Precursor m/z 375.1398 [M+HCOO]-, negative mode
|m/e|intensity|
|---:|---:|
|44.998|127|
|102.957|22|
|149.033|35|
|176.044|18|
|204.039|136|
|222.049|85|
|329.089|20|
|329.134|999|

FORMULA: C13H17F3N6O
FRAGMENTS: 329.134 C13H16F3N6O-, 204.039 C7H5F3N3O-, 149.033 C5H4F3N2-
SMILES: CCc1nn(C)cc1NC(=O)NCc1cc(C(F)(F)F)nn1C
INSTRUMENT: Orbitrap ID-X
COLLISION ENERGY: 20% (normalized)
